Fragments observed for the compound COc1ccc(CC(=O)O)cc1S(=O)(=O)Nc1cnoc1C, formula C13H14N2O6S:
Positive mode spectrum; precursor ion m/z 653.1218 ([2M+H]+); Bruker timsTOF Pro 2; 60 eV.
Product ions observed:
135.045 100
163.049 96
91.055 89
229.016 59
165.055 54
109.066 49
181.050 40
107.051 31
79.055 30
281.059 26
